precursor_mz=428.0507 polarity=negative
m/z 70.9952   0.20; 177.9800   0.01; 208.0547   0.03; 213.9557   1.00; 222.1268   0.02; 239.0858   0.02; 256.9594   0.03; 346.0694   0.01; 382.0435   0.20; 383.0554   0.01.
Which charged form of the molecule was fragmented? [M+HCOO]-. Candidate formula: C16H18ClN3O2S2. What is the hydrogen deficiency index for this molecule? 9. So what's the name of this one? 2-[2-(5-chlorothiophen-2-yl)-1,3-thiazol-4-yl]-N-(1-propanoylpyrrolidin-3-yl)acetamide. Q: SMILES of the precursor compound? CCC(=O)N1CCC(NC(=O)Cc2csc(-c3ccc(Cl)s3)n2)C1. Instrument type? Bruker timsTOF Pro 2. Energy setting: 40 eV. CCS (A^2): 205.2.
